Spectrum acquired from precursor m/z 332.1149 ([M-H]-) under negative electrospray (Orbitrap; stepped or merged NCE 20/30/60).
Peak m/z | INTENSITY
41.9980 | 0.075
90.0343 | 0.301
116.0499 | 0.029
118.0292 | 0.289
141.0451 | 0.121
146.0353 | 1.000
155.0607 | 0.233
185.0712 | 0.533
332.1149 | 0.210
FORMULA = C18H15N5O2
PRECURSOR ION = C18H14N5O2-
GROUPS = amide; benzene ring; indole
SMILES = O=C(NCCn1nnc2ccccc2c1=O)c1c[nH]c2ccccc12
